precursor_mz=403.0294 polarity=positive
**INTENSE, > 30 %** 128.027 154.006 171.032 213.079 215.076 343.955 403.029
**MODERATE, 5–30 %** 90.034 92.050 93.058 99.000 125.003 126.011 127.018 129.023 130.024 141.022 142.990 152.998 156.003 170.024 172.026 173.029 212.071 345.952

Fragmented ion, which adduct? [M+H]+
What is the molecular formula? C16H16Cl2N2O4S
RDBE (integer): 9
Tentative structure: Clc1cccc(S(=O)(=O)Nc2cc(C(=O)NC(C)C)ccc2Cl)c1O
Instrument: Bruker timsTOF Pro 2
Collision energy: 20/40/60 eV combined
Collision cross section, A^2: 180.0
